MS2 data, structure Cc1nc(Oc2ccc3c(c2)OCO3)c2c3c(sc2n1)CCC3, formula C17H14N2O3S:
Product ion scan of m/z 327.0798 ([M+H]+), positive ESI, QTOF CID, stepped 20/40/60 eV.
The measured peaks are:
[65.039 (I=5) [C5H5+]  121.029 (I=28) [C7H5O2+]  162.056 (I=72)  166.032 (I=3)  175.033 (I=2) [C9H7N2S+]  216.053 (I=3)  327.080 (I=100) [C17H15N2O3S+]]
